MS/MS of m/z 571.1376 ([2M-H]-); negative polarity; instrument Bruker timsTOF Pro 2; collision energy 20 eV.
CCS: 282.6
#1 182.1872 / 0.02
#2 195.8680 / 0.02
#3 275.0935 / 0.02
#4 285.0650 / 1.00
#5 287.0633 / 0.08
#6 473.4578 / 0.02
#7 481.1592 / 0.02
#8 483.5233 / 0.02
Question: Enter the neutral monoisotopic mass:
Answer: 286.0720
Question: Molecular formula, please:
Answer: C12H15ClN2O4
Question: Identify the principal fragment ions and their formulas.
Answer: 285.0650 C12H14ClN2O4-
Question: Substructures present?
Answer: carboxylic acid; amide; pyridine; aryl chloride
Question: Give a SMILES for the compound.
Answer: CC(C)COc1ncc(C(=O)NCC(=O)O)cc1Cl
